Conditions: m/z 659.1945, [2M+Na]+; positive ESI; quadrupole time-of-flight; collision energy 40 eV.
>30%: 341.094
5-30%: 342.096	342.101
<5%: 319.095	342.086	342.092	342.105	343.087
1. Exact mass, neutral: 318.1038
2. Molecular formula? C16H18N2O3S
